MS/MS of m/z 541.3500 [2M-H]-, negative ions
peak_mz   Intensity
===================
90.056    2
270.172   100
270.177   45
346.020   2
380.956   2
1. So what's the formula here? C14H25NO4
2. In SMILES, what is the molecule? CC1CCC(OCC(=O)NC(C)C(C)C(=O)O)CC1
3. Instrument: Bruker timsTOF Pro 2
4. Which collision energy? 20 eV
5. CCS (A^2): 237.1
